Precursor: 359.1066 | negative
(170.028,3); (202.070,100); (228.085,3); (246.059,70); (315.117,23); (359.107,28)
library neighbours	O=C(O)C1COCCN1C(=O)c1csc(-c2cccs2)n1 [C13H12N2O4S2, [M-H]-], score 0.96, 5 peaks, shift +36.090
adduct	[M-H]-
neutral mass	360.1144
formula	C18H20N2O4S
precursor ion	C18H19N2O4S-
fragments	315.117 C17H19N2O2S-; 202.070 C12H12NS-
neutral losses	CO2 (carbon dioxide) to 315.117
rdbe	10
smiles	C1CN(C(=O)c2csc(-c3ccc(C(C)C)cc3)n2)C(C(=O)O)CO1
instrument	Bruker timsTOF Pro 2
collision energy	stepped 20/40/60 eV
ccs	257.2
